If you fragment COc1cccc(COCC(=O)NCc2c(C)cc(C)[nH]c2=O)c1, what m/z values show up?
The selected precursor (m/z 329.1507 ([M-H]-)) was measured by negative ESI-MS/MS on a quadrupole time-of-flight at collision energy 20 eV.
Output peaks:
[122.061] 7 = C7H8NO-
[134.061] 14 = C8H8NO-
[194.083] 100 = C10H12NO3-
[329.151] 54 = C18H21N2O4-
CCS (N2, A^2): 178.1
